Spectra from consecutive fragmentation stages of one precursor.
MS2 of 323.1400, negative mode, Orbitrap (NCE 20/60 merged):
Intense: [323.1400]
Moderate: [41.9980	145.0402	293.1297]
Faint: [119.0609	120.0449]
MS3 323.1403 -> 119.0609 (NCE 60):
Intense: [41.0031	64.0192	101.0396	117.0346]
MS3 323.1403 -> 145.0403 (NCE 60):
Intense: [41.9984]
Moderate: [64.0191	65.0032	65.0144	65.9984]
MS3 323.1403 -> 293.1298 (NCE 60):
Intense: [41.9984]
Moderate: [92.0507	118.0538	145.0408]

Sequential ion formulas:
C19H19N2O3- -(C12H12O3)-> C7H7N2-
C19H19N2O3- -(C11H14O2)-> C8H5N2O-
C19H19N2O3- -(CH2O)-> C18H17N2O2-
adduct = [M-H]-
formula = C19H20N2O3
smiles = O=C(Nc1cnc2c(c1)COCC2)c1cccc(C2CCOC2)c1
